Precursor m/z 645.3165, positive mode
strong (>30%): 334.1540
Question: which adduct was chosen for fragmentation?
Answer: [2M+Na]+
Question: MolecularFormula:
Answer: C18H21N3O2
Question: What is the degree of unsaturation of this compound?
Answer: 10
Question: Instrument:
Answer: Bruker timsTOF Pro 2
Question: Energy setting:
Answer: 40 eV
Question: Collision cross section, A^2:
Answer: 234.4
